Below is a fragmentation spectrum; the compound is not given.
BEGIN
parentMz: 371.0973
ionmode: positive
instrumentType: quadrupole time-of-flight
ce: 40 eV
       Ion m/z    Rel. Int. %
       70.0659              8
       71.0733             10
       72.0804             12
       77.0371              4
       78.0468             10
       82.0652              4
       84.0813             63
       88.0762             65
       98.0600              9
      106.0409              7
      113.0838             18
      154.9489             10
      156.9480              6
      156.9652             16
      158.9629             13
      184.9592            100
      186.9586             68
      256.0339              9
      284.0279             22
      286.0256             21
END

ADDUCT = [M+H]+
FORMULA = C16H23BrN2O3
SMILES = CC(C)(CNC(=O)COc1ccc(Br)cc1)N1CCOCC1
